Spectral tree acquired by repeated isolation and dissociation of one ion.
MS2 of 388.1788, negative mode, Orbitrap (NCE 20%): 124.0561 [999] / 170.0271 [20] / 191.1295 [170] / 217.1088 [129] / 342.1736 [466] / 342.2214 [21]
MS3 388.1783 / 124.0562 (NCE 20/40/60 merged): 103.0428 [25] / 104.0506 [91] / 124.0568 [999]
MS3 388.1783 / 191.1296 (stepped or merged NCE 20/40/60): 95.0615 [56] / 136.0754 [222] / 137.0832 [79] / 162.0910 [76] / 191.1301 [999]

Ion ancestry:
C19H23FN5O3-, minus C12H16N4O3 gives C7H7FN-
C19H23FN5O3-, minus C9H8FNO3 gives C10H15N4-
{"adduct": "[M+HCOO]-", "formula": "C18H22FN5O", "smiles": "Cc1ccc(NC(=O)Nc2c(C)nc(N3CCCC3)nc2C)cc1F"}
